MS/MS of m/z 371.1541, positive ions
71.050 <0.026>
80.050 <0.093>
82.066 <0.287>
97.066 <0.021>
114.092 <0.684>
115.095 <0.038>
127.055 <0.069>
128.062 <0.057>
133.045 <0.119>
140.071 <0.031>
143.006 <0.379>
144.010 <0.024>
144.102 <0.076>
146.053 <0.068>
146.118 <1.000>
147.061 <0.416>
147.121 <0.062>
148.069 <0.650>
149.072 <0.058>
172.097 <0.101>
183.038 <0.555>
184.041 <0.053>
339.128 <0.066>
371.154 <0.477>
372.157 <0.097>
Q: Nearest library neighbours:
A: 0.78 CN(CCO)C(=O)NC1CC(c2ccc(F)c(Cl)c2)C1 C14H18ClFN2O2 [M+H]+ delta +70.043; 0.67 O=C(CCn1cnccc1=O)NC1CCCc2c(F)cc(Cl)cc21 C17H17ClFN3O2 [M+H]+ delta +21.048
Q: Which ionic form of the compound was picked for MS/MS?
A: [M+H]+
Q: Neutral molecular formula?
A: C18H24ClFN2O3
Q: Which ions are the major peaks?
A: 148.069 C10H9F+, 146.118 C7H16NO2+, 114.092 C6H12NO+
Q: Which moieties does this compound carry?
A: methoxy, urea, benzene ring, pyrrolidine, aryl fluoride, aryl chloride
Q: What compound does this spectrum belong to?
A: (2S,4S)-N-[(3-chloro-4-fluorophenyl)(cyclopropyl)methyl]-4-methoxy-2-(methoxymethyl)pyrrolidine-1-carboxamide
Q: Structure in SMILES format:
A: COCC1CC(OC)CN1C(=O)NC(c1ccc(F)c(Cl)c1)C1CC1
Q: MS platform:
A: Bruker timsTOF Pro 2
Q: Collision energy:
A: 20/40/60 eV combined
Q: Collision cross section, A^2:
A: 187.8
